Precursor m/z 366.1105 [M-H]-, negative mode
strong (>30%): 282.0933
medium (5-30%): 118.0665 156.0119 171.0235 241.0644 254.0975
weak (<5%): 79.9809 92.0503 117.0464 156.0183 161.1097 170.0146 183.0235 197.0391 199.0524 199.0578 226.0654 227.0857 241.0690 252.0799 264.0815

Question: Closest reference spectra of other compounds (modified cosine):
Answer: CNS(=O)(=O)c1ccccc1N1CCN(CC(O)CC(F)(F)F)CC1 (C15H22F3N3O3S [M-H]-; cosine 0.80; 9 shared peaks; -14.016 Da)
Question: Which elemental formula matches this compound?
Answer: C14H20F3N3O3S
Question: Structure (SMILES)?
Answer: NS(=O)(=O)c1ccccc1N1CCN(CC(O)CC(F)(F)F)CC1
Question: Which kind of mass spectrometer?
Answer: Bruker timsTOF Pro 2
Question: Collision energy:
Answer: 40 eV
Question: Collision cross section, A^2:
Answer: 179.7
